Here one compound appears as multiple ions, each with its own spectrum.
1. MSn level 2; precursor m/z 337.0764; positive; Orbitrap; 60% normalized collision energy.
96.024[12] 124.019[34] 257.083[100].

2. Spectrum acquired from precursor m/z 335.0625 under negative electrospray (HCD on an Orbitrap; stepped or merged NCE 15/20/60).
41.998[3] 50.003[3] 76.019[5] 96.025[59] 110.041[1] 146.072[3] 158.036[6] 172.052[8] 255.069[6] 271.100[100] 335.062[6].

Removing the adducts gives 336.0691 from 337.0764 as [M+H]+; 336.0698 from 335.0625 as [M-H]-.
Elemental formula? C14H13FN4O3S
Fragmentation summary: from the [M-H]- precursor, 271.100 C14H12FN4O-; 255.069 C13H8FN4O-; 96.025 C5H3FN-; 76.019 C5H2N-; 41.998 CNO-
Please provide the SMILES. O=S1(=O)N(C)c2ccc(NC(=O)c3cncc(F)c3)cc2N1C
